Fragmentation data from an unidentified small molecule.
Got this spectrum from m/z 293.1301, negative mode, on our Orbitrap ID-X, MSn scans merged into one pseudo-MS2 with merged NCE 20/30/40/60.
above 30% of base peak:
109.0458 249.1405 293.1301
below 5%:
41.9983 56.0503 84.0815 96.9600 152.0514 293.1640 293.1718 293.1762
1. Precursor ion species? [M-H]-
2. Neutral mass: 294.1380
3. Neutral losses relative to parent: CO2 (carbon dioxide) to 249.1405
4. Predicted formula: C15H19FN2O3
5. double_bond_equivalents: 7
6. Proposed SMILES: C(=O)(c1ccc(F)c(C)c1)N1CCCN(CC(=O)O)CC1
